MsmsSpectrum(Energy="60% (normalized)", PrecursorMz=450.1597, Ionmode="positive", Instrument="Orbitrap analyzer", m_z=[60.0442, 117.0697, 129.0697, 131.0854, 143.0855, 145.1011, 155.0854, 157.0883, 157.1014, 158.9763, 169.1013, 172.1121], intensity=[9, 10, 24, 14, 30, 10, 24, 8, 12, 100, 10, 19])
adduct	[M+H]+
formula	C24H29Cl2NO3
smiles	CC1c2cccc(CCC(C)(C)O)c2CC(CO)N1C(=O)Cc1c(Cl)cccc1Cl
name	Mevidalen
